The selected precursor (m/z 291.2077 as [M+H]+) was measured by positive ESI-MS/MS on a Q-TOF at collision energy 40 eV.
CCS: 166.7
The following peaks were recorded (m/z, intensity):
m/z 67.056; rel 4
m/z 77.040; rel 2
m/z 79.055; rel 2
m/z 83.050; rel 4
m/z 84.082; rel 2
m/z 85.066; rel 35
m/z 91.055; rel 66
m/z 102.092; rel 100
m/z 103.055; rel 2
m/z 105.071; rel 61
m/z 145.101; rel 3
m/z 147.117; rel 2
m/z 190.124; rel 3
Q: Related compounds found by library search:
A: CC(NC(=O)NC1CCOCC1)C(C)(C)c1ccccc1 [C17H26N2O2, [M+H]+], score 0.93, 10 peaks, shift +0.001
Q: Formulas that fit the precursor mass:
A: C14H27FN2O3 (-0.5 ppm), C17H26N2O2 (+3.4 ppm), C12H24F2N6 (-9.1 ppm); 9 CHNOPSFCl formulas within 10 ppm
Q: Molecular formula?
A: C17H26N2O2
Q: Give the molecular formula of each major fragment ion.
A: 145.101 C11H13+, 105.071 C8H9+, 102.092 C5H12NO+, 85.066 C5H9O+, 83.050 C5H7O+, 67.056 C5H7+
Q: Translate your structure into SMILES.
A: N(C(=O)NCC1CCOC1)C(C)C(C)(C)c1ccccc1
